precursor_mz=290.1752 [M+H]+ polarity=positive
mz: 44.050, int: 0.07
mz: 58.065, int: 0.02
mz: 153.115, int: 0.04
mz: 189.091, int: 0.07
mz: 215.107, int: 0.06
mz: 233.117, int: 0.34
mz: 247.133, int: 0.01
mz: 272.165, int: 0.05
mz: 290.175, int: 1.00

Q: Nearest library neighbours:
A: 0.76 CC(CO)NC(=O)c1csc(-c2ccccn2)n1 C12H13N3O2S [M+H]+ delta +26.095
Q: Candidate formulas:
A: C17H23NO3 (+0.4 ppm), C15H25F2NS (+1.2 ppm), C10H23N7OS (-1.9 ppm), C14H24FNO4 (-3.5 ppm), C12H23F4NO2 (+5.0 ppm); 8 CHNOPSFCl formulas within 5 ppm
Q: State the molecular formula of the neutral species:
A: C17H23NO3
Q: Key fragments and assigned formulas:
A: 233.117 C14H17O3+; 189.091 C12H13O2+; 44.050 C2H6N+
Q: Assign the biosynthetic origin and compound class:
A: Alkaloids; Tyrosine alkaloids; Amarylidaceae alkaloids
Q: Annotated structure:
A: COc1ccc2c3c1OC1CC(O)CCC31CCN(C)C2
Q: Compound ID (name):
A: Lycoramine
Q: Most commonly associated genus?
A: Lycoris
Q: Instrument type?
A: Orbitrap ID-X
Q: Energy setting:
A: NCE 20%
